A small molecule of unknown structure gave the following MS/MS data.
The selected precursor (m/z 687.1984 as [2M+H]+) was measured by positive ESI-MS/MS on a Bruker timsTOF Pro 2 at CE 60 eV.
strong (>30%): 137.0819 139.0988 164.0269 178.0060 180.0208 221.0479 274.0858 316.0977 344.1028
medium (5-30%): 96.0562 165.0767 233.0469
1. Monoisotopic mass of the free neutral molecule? 343.0948
2. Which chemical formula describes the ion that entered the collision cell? C30H29Cl2N14O2+
3. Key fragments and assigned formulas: 344.1028 C15H15ClN7O+, 165.0767 C7H9N4O+, 139.0988 C6H11N4+, 137.0819 C6H9N4+, 96.0562 C4H6N3+
4. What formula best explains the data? C15H14ClN7O
5. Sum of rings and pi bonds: 12
6. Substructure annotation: amide; benzene ring; aryl chloride
7. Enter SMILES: Cc1nnc2n1CCN(C(=O)c1cn(-c3ccccc3Cl)nn1)C2
